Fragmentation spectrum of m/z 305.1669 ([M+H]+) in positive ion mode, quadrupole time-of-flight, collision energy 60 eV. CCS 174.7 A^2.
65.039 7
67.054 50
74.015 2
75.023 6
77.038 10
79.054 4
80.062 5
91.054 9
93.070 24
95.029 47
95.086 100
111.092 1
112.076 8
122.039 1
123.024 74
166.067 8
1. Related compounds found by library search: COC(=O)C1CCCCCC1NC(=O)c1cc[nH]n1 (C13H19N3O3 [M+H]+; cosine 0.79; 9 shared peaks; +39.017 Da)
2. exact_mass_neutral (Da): 304.1587
3. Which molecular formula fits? C17H21FN2O2
4. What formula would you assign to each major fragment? 123.024 C7H4FO+; 112.076 C6H10NO+; 95.086 C7H11+; 95.029 C6H4F+; 93.070 C7H9+; 91.054 C7H7+; 77.038 C6H5+; 67.054 C5H7+
5. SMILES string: CC1(C(=O)NCCNC(=O)c2ccc(F)cc2)CC=CCC1
